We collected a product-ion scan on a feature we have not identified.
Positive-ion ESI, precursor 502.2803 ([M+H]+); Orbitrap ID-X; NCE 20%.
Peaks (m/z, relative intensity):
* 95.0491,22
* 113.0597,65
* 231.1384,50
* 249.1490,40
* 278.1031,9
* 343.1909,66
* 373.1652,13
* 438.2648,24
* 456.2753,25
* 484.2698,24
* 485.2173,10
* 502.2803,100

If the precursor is [M+H]+, then M = 502.2803 - 1.0073 = 501.2730 Da.
Considering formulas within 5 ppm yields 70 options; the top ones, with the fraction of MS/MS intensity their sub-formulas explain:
C19H41FN5O7P +0.5 ppm, 86%
C28H39NO7 +0.7 ppm, 97%
C29H35N5O3 -1.9 ppm, 78%
C20H37FN9O3P -2.1 ppm, 93%
C21H37ClFN9O2 -2.5 ppm, 84%
Taking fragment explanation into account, C28H39NO7 ranks highest (+0.7 ppm; RDBE 10).
Assigned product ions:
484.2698 C28H38NO6+, loss of water (H2O)
456.2753 C27H38NO5+, loss of formic acid (or H2O + CO) (CH2O2)
438.2648 C27H36NO4+, loss of CH4O3
373.1652 C21H25O6+, loss of C7H15NO
343.1909 C21H27O4+, loss of C7H13NO3
278.1031 C14H16NO5+, loss of C14H24O2
231.1384 C15H19O2+, loss of C13H21NO5
113.0597 C6H9O2+, loss of C22H31NO5
95.0491 C6H7O+, loss of C22H33NO6
Compound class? Carboxylic acids and derivatives / Amino acids, peptides, and analogues
This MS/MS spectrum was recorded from CC(C)C(C(=O)O)N1Cc2c(cc(O)c3c2OC2(C3)C(C)CCC3C(C)(C)C(O)C(O)CC32C)C1=O, which has the formula C28H39NO7.
